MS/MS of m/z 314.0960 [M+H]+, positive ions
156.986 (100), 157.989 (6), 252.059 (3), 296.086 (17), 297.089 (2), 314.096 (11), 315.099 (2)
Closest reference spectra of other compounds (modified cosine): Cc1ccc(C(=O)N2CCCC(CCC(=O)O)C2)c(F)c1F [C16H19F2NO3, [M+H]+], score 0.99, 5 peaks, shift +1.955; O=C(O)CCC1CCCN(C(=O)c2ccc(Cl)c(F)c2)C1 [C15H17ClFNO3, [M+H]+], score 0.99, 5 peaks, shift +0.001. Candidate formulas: C16H12F5N (-0.9 ppm), C15H17ClFNO3 (+2.0 ppm), C11H10F3N7O (-3.7 ppm); 52 CHNOPSFCl formulas within 10 ppm. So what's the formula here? C15H17ClFNO3. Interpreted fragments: 296.086 C15H16ClFNO2+; 156.986 C7H3ClFO+. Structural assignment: O=C(O)CCC1CCCN(C(=O)c2ccc(Cl)cc2F)C1. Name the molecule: 3-[1-(4-chloro-2-fluorobenzoyl)piperidin-3-yl]propanoic acid. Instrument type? Bruker timsTOF Pro 2. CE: 20 eV. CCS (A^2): 165.5.
